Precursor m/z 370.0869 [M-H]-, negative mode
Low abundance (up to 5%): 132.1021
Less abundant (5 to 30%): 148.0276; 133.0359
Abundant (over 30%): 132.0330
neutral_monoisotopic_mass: 371.0940. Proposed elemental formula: C18H17N3O4S. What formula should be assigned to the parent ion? C18H16N3O4S-. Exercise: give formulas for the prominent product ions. 132.0330 C7H4N2O-. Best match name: 7-(1,2,3,4-tetrahydroquinoline-1-sulfonyl)-2,3,4,5-tetrahydro-1H-1,5-benzodiazepine-2,4-dione. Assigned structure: O=C1CC(=O)Nc2cc(S(=O)(=O)N3CCCc4ccccc43)ccc2N1. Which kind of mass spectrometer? Bruker timsTOF Pro 2. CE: 60 eV. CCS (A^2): 184.0.
